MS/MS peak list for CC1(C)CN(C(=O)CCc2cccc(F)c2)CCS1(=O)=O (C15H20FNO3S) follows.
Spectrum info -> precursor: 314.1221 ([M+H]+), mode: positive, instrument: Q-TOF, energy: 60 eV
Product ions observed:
# ≤ 5 %
70.0656 [C4H8N+]; 83.0299; 97.0440 [C6H6F+]; 98.0969 [C6H12N+]; 101.0385 [C8H5+]; 102.0461 [C8H6+]; 110.9904; 121.0455 [C8H6F+]; 151.0565 [C9H8FO+]
# 5–30 %
84.0809 [C5H10N+]; 109.0453 [C7H6F+]; 123.0610 [C8H8F+]
# > 30 %
77.0390 [C6H5+]; 103.0546 [C8H7+]
